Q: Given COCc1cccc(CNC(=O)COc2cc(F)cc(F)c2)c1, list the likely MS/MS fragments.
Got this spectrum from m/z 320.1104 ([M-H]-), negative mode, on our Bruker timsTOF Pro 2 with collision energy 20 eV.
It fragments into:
strong (>30%): 128.0322 129.0156 191.0718 262.1053
medium (5-30%): 320.1095
weak (<5%): 290.0968
